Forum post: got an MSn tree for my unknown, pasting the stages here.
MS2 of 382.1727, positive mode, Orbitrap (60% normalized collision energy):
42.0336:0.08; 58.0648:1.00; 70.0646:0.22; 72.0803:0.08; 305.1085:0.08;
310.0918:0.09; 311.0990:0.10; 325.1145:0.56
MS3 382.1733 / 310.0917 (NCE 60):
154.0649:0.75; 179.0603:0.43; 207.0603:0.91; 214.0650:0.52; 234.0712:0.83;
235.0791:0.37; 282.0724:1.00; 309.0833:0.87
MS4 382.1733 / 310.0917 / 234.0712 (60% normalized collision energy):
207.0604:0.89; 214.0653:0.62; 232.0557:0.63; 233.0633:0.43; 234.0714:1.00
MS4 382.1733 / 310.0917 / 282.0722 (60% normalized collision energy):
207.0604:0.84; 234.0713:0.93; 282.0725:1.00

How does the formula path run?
C22H22F2N3O+, minus C4H10N gives C18H12F2N2O+, minus C2H3FNO gives C16H9FN+
C22H22F2N3O+, minus C4H10N gives C18H12F2N2O+, minus CH2N gives C17H10F2NO+
Adduct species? [M+H]+. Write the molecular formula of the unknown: C22H21F2N3O. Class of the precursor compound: Diazinanes / Piperazines. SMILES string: CN1CCN(c2ccc(-c3ccncc3-c3cc(F)c(O)c(F)c3)cc2)CC1.
